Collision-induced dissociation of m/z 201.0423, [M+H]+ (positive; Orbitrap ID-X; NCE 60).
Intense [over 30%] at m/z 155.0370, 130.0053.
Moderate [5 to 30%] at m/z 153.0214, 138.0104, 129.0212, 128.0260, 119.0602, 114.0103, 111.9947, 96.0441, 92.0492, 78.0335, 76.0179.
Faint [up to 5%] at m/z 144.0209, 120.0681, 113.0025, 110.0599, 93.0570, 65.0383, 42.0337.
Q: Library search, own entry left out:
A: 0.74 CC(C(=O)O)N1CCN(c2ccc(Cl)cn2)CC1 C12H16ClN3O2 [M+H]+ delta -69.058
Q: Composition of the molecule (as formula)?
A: C8H9ClN2O2
Q: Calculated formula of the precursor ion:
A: C8H10ClN2O2+
Q: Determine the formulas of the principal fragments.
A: 155.0370 C7H8ClN2+; 119.0602 C7H7N2+; 111.9947 C5H3ClN+
Q: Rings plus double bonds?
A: 5
Q: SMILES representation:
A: CN(CC(=O)O)c1ccc(Cl)cn1
